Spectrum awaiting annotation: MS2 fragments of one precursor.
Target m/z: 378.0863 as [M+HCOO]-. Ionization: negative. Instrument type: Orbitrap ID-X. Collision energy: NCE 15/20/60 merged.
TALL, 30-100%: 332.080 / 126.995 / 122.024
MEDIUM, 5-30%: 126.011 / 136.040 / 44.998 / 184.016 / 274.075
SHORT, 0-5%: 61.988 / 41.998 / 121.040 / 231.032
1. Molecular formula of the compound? C16H16ClN3O3
2. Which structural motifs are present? amide, benzene ring, pyridine, aryl chloride
3. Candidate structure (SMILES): O=C(COc1ccccc1Cl)NCCNC(=O)c1cccnc1
